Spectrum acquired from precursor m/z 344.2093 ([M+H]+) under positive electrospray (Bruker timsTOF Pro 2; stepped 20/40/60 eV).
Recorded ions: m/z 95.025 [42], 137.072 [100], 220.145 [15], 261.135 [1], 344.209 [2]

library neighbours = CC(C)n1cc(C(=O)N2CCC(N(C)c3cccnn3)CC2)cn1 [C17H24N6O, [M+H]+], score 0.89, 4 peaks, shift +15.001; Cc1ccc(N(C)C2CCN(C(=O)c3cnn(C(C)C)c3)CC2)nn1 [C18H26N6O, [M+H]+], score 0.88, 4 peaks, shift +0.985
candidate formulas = C12H27F2N5O4 (-3.2 ppm), C18H25N5O2 (+3.5 ppm), C18H33NOS2 (+4.9 ppm), C13H26ClN9 (+6.0 ppm), C23H25N3 (-8.2 ppm); 27 CHNOPSFCl formulas within 10 ppm
formula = C18H25N5O2
fragments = 220.145 C12H18N3O+, 137.072 C7H9N2O+, 95.025 C4H3N2O+
smiles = CCCn1cc(C(=O)N2CCCCC2c2nnc(C3CCC3)o2)cn1
